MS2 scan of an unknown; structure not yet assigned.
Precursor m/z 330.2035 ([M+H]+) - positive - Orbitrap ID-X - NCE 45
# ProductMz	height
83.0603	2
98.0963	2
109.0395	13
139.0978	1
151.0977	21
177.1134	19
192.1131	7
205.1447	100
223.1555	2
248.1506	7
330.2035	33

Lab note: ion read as [M+H]+, so M = 330.2035 - 1.0073 = 329.1962 Da.
A 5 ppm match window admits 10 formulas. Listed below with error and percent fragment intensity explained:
C16H23N7O -0.6 ppm, 100%
C16H31N3S2 +0.9 ppm, 7%
C15H27N3O5 +3.5 ppm, 9%
C13H24FN7O2 -4.0 ppm, 96%
best_formula=C16H23N7O ppm_error=-0.6 rdbe=9
Given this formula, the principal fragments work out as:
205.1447 C11H17N4+, loss of C5H7N3O
192.1131 C10H14N3O+, loss of C6H10N4
177.1134 C9H13N4+, loss of C7H11N3O
151.0977 C7H11N4+, loss of C9H13N3O
109.0395 C5H5N2O+, loss of C11H19N5
Give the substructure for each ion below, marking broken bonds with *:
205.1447 *C1CCCN(c2cc(N(C)C)ncn2)C1
192.1131 *CCCC(C*)NC(=O)c1ccnn1C
109.0395 *C(=O)c1ccnn1C
Matched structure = N-{1-[6-(DIMETHYLAMINO)PYRIMIDIN-4-YL]PIPERIDIN-3-YL}-1-METHYL-1H-PYRAZOLE-5-CARBOXAMIDE, C16H23N7O, CN(C)c1cc(N2CCCC(NC(=O)c3ccnn3C)C2)ncn1
